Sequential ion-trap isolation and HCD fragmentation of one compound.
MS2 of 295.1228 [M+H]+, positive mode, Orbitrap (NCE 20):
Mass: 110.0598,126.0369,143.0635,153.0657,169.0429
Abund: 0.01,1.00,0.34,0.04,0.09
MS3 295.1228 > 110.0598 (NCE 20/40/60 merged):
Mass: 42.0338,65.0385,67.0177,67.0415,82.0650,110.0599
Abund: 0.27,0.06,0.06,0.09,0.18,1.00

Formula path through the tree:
C13H19N4O2S+ -(C7H11N3OS)-> C6H8NO+
- Molecular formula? C13H18N4O2S
- Putative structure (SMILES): CCc1onc(C)c1NC(=O)NC(C)c1ncc(C)s1
